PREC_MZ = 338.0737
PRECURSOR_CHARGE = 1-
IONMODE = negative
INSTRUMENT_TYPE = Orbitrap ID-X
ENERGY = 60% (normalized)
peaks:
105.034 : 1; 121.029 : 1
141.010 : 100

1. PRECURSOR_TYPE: [M-H]-
2. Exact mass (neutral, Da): 339.0808
3. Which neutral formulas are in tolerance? C15H18ClN3O2S (+0.4 ppm), C12H19ClFN3O3S (-2.9 ppm), C10H19Cl2N7S (+3.0 ppm), C9H19F2NO8S (+3.0 ppm), C11H16F2N3O5P (+4.2 ppm); 50 CHNOPSFCl formulas within 5 ppm
4. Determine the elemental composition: C15H18ClN3O2S
5. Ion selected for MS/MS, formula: C15H17ClN3O2S-
6. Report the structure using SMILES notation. CCc1nnc(NC(=O)CCCOc2ccc(Cl)cc2C)s1
